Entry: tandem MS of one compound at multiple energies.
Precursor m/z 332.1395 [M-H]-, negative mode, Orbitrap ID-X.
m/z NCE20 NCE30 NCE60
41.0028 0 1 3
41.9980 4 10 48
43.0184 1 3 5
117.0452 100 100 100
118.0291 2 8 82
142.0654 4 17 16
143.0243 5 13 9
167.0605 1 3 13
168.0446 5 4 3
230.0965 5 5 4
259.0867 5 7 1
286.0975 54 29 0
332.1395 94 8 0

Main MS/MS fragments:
286.0975 C18H12N3O-; 167.0605 C11H7N2-; 143.0243 C8H3N2O-; 142.0654 C10H8N-; 118.0291 C7H4NO-; 117.0452 C7H5N2-; 41.9980 CNO-
Provide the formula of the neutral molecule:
C20H19N3O2
In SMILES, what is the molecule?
CCOc1ccccc1C=NNC(=O)c1cc2ccccc2nc1C
